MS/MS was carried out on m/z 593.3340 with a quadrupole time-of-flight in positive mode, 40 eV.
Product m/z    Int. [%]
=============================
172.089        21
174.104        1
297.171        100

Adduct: [2M+H]+
Neutral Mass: 296.1637
Formula: C17H20N4O
Fragments: 297.171 C17H21N4O+
Smiles: Cc1nc(-c2cccc(CNC(=O)C3CC3C3CC3)c2)n[nH]1
